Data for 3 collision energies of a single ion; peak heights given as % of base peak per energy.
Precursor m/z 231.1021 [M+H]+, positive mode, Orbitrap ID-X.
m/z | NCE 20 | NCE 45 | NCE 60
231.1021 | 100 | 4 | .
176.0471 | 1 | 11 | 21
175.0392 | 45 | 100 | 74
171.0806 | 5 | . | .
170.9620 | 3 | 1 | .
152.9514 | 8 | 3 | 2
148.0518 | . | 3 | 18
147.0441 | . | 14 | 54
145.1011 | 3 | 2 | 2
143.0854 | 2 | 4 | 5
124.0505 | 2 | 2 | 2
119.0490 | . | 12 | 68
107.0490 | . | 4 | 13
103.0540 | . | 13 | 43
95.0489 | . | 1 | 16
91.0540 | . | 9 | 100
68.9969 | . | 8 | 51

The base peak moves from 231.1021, C14H15O3+, at the lowest energy to 91.0540, C7H7+, at the highest.
1. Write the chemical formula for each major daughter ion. 176.0471 C10H8O3+; 175.0392 C10H7O3+; 148.0518 C9H8O2+; 147.0441 C9H7O2+; 119.0490 C8H7O+; 103.0540 C8H7+; 91.0540 C7H7+
2. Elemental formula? C14H14O3
3. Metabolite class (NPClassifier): Shikimates and Phenylpropanoids > Coumarins
4. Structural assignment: C(Cc1cc2ccc(=O)oc2cc1O)=C(C)C
5. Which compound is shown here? Demethylsuberosin
6. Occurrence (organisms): Angelica gigas, Brosimum rubescens, among others
